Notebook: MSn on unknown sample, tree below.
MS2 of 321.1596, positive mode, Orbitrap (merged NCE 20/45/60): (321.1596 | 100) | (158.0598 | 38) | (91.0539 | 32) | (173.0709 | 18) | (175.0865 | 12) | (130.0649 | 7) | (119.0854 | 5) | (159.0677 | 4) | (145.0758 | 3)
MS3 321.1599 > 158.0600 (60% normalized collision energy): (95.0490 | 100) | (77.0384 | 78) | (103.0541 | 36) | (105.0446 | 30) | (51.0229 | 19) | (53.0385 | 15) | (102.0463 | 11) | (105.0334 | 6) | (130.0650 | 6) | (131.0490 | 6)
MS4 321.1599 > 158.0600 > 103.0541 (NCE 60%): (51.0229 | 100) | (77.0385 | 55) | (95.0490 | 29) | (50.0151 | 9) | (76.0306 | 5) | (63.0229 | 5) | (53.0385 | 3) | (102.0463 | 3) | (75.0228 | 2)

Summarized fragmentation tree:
C20H21N2O2+ -(C10H13NO)-> C10H8NO+ -(C2HNO)-> C8H7+
What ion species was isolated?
[M+H]+
What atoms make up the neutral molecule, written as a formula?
C20H20N2O2
Structure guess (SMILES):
CCC(C(=O)NCc1ccc(-c2ccoc2)nc1)c1ccccc1
